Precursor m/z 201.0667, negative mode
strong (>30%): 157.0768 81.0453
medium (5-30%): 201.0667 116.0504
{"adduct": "[M-H]-", "neutral_mass": "202.0742", "candidate_formulas": "C11H10N2O2 (-1.2 ppm), C8H14ClF3 (+1.8 ppm), C6H11ClN6 (+3.0 ppm)", "formula": "C11H10N2O2", "fragments": "157.0768 C10H9N2-, 81.0453 C4H5N2-", "groups": "carboxylic acid, benzene ring, pyrazole", "smiles": "Cc1ccn(-c2cccc(C(=O)O)c2)n1", "instrument": "Orbitrap ID-X", "collision_energy": "stepped or merged NCE 20/30/60"}
